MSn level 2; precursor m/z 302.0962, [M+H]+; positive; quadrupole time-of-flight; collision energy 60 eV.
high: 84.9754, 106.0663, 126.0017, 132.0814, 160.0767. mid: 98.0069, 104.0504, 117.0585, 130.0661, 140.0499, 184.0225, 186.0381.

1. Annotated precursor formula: C15H16N3O2S+
2. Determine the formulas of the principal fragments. 160.0767 C10H10NO+; 132.0814 C9H10N+; 126.0017 C5H4NOS+
3. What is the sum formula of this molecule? C15H15N3O2S
4. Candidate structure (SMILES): C(N)(=O)c1ccc2c(c1)CCCN2C(=O)c1csnc1C
